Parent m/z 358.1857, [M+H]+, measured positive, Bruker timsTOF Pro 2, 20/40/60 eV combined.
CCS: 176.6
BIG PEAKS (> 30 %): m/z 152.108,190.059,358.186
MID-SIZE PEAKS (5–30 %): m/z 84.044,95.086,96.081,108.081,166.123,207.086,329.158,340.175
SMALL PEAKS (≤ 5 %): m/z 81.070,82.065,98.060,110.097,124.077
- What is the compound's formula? C16H22F3N5O
- SMILES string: O=C(NCCNc1nccc(C(F)(F)F)n1)C1CC1C1CCNCC1
